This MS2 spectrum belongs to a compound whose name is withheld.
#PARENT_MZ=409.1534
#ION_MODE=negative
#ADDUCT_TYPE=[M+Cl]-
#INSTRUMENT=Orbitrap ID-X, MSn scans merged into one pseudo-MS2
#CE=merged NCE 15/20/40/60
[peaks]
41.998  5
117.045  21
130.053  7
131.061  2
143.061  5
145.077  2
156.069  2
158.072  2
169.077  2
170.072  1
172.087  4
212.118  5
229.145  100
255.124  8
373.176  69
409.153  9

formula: C21H22N6O
groups: tertiary amine; nitrile; urea; benzene ring; piperidine; imidazole
smiles: c1ccc2nc(C3CC(NC(=O)Nc4ccc(C#N)cc4)CCN3C)[nH]c2c1
name: Glasdegib
